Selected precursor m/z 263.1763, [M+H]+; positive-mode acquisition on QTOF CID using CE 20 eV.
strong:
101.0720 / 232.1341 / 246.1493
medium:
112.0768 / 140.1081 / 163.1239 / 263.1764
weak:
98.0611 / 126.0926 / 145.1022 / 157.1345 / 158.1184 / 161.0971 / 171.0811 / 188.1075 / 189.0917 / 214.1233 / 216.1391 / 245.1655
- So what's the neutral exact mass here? 262.1681
- Which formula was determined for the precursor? C15H23N2O2+
- What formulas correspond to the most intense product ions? 246.1493 C15H20NO2+, 232.1341 C14H18NO2+, 163.1239 C10H15N2+, 158.1184 C8H16NO2+, 140.1081 C8H14NO+, 126.0926 C7H12NO+, 112.0768 C6H10NO+, 101.0720 C4H9N2O+
- What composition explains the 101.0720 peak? C4H9N2O+
- Detected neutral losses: H3N (ammonia) to 246.1493, CH5N (methylamine) to 232.1341
- Best-fit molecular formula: C15H22N2O2
- Index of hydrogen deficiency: 6
- What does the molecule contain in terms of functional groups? amide; primary amine; benzene ring
- Which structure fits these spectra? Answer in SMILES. CN(CCN)C(=O)C1CCCOC1c1ccccc1
